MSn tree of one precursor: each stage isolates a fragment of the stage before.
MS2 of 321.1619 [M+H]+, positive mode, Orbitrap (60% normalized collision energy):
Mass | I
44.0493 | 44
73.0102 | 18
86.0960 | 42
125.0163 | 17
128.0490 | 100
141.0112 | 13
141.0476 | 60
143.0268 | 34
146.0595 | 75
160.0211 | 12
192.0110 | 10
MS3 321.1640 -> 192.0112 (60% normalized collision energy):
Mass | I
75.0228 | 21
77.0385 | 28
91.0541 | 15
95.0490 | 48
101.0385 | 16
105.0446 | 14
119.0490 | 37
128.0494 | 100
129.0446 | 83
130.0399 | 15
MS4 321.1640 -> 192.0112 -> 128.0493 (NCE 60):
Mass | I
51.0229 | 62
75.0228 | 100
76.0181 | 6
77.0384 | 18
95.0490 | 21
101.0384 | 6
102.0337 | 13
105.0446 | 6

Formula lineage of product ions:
C17H25N2O2S+ -(C8H19N)-> C9H6NO2S+ -(O2S)-> C9H6N+
formula	C17H24N2O2S
smiles	CCCCN(CCCC)S(=O)(=O)c1cccc2cccnc12
